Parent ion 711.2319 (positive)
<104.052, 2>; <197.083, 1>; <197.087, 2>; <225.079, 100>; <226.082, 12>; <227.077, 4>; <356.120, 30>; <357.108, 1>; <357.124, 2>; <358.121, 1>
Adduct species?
[2M+H]+
Provide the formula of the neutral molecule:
C16H22ClN3O2S
Fragmentation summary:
225.079 C11H14ClN2O+
Enter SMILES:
CSCCC(N)C(=O)N(C)C1CCN(c2ccccc2Cl)C1=O
MS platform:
Bruker timsTOF Pro 2
Energy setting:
40 eV
CCS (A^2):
250.6
